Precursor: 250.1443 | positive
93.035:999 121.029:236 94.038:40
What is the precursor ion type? [M+H]+. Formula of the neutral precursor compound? C14H19NO3. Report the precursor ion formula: C14H20NO3+. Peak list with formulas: 121.029 C7H5O2+, 93.035 C6H5O+. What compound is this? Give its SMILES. c1ccc(C(=O)N2CCCC(C)C2CO)cc1O. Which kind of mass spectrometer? Bruker timsTOF Pro 2. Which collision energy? 60 eV. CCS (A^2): 156.2.
